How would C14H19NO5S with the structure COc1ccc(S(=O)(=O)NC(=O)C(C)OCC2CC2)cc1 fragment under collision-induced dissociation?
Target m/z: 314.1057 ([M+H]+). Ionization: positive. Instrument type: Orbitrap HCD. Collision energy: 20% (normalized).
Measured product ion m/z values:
55.0540  0.18 C4H7+, 72.0441  0.02 C3H6NO+, 98.0962  0.02 C6H12N+, 123.0438  0.05 C7H7O2+, 125.0595  0.03 C7H9O2+, 171.0111  1.00 C7H7O3S+, 188.0377  0.02 C7H10NO3S+
